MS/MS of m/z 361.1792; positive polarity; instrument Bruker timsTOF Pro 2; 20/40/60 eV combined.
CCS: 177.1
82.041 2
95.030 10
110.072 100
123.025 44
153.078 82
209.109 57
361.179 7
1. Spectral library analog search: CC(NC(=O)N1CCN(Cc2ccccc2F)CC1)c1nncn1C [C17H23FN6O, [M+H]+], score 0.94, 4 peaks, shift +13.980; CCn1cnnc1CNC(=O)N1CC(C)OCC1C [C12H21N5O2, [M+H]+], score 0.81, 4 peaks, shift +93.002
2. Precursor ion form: [M+H]+
3. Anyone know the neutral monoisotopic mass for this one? 360.1710
4. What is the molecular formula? C17H21FN6O2
5. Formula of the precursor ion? C17H22FN6O2+
6. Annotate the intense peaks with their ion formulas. 209.109 C11H14FN2O+, 123.025 C7H4FO+, 95.030 C6H4F+
7. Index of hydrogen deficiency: 10
8. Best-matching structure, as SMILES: CC(NC(=O)N1CCN(C(=O)c2ccc(F)cc2)CC1)c1ncnn1C
